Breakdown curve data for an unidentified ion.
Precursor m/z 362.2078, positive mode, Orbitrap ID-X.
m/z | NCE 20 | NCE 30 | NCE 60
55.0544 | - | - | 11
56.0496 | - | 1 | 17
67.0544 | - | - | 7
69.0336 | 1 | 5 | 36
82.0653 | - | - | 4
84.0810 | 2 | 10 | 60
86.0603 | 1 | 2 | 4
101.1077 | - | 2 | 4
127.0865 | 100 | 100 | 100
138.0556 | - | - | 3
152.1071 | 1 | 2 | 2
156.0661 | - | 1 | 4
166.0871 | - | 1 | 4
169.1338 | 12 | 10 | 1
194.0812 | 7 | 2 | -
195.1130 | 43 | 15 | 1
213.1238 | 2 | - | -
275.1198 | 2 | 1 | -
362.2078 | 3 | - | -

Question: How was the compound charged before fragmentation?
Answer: [M+H]+
Question: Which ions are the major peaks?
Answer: 195.1130 C10H15N2O2+, 169.1338 C9H17N2O+, 127.0865 C6H11N2O+, 84.0810 C5H10N+, 69.0336 C4H5O+, 56.0496 C3H6N+, 55.0544 C4H7+
Question: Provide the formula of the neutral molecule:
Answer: C19H27N3O4
Question: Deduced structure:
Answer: CCOc1cc(NC(=O)N2CCC(NC(=O)C3CC3)CC2)ccc1OC
